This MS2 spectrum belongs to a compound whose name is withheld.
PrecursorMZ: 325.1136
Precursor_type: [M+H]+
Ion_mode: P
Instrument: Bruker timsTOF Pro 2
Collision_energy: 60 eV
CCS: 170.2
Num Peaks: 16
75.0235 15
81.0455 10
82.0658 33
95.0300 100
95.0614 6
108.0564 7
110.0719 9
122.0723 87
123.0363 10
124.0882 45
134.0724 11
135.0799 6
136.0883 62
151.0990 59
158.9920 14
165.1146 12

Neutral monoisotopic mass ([M+H]+): 325.1136 - 1.0073 = 324.1063 Da
Taking C14H17FN4O2S from the 64 candidates at 10 ppm (+2.2 ppm error, RDBE 8).
Consistent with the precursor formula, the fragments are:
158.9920 C6H4FO2S+, loss of C8H14N4
95.0300 C6H4F+, loss of C8H14N4O2S
75.0235 C6H3+, loss of C8H15FN4O2S
Explained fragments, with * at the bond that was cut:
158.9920 *S(=O)(=O)c1ccccc1F
95.0300 *c1ccccc1F
75.0235 *c1ccccc1*
Final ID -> CN(Cc1nnc(C2CC2)n1C)S(=O)(=O)c1ccccc1F | C14H17FN4O2S
